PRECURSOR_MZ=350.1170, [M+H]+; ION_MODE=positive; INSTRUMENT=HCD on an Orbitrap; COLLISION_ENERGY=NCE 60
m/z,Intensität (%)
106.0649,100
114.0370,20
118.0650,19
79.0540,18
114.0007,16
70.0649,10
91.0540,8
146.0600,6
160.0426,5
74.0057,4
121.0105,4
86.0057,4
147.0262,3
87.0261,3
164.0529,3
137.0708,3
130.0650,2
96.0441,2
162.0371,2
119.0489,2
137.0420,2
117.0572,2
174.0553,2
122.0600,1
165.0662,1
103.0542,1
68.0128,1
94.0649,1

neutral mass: 349.1096
formula: C16H19N3O4S
diagnostic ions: 91.0540 = benzyl/tropylium
class: Beta lactams
np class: Amino acids and Peptides > β-lactams > Penicillins
smiles: OC(=O)C1N2C(=O)C(NC(=O)C(N)c3ccccc3)C2SC1(C)C
name: Ampicillin
